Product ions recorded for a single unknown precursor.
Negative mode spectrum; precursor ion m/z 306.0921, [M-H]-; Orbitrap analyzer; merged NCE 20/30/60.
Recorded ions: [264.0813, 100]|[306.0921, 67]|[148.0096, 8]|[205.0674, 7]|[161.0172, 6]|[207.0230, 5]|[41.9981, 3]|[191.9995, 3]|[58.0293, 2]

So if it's [M-H]-, the molecule itself is 306.0921 + 1.0073 = 307.0994 Da.
Elemental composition C14H17N3O3S (+1.0 ppm, RDBE 8), picked from 25 formulas within 5 ppm.
Interpretation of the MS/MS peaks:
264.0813 C12H14N3O2S-, loss of ketene (C2H2O)
207.0230 C9H7N2O2S-, loss of C5H9NO
205.0674 C10H11N3S-, loss of C4H5O3
161.0172 C8H5N2S-, loss of C6H11NO3
148.0096 C7H4N2S-, loss of C7H12NO3
Fragment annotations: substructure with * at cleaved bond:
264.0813 *NCCCNc1ncc(C(=O)OC)c2sccc12
207.0230 *Nc1ncc(C(=O)OC)c2sccc12
205.0674 *NCCCNc1ncc(*)c2sccc12
161.0172 *CNc1ncc(*)c2sccc12
Everything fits COC(=O)c1cnc(NCCCNC(C)=O)c2ccsc12, a C14H17N3O3S molecule.
